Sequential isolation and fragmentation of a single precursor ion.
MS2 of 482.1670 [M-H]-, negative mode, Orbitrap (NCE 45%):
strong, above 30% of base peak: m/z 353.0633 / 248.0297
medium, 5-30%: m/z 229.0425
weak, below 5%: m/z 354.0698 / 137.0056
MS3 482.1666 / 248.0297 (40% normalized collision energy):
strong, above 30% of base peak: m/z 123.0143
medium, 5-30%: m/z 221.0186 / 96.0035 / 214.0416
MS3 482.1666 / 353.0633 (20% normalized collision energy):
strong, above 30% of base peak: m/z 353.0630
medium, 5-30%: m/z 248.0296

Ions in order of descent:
C26H29ClN3O2S-, minus C13H18N2O2 gives C13H11ClNS-
Formula	C26H30ClN3O2S
Smiles	c1ccccc1C(=O)Nc1sc(CC)cc1C(c1ccc(Cl)cc1)N1CCN(CCO)CC1
